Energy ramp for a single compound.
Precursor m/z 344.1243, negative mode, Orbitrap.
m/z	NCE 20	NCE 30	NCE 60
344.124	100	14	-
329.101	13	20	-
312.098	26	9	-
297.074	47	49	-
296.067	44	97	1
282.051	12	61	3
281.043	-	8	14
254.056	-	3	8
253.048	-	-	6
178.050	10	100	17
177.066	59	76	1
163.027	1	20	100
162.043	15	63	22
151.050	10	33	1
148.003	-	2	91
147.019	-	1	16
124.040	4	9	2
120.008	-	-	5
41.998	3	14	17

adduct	[M-H]-
fragments	329.101 C16H15N3O5-; 312.098 C16H14N3O4-; 296.067 C15H10N3O4-; 178.050 C9H8NO3-; 177.066 C9H9N2O2-; 162.043 C8H6N2O2-; 151.050 C7H7N2O2-; 147.019 C7H3N2O2-
formula	C17H19N3O5
smiles	COc1cc(OC)c(OC)cc1C=NNC(=O)c1ccc(=O)n(C)c1
